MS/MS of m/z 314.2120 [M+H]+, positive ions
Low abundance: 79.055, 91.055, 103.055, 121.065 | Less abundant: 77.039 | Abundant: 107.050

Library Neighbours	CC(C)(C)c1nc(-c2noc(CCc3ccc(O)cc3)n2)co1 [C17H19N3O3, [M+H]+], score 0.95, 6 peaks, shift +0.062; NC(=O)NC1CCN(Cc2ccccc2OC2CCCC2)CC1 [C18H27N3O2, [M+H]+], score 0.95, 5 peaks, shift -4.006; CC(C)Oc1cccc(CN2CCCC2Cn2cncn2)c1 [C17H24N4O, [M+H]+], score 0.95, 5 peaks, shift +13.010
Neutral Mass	313.2042
Formula	C20H27NO2
Groups	secondary amine, benzene ring
Smiles	CCOc1ccc(CNC(C)c2cccc(OC(C)C)c2)cc1
Instrument	Bruker timsTOF Pro 2
Collision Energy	60 eV
Ccs	187.9
